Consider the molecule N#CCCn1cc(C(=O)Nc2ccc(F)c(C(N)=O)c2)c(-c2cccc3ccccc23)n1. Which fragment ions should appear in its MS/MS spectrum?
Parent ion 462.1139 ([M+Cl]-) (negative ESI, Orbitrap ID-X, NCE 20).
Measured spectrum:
# Abundant, > 30 %
89.0239 426.1371 373.1102
